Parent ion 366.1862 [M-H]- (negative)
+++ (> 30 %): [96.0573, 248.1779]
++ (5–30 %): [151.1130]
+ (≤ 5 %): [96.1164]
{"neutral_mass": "367.1930", "candidate_formulas": "C18H29N3O3S (+1.4 ppm), C16H31F2N3S2 (+2.0 ppm), C13H27F2N7OS (-8.5 ppm); 44 CHNOPSFCl formulas within 10 ppm", "formula": "C18H29N3O3S", "smiles": "Cc1cc(NC(=O)CCCC2CCCCC2)n(C2CCS(=O)(=O)C2)n1", "instrument": "Bruker timsTOF Pro 2", "collision_energy": "40 eV", "ccs": "195.0"}
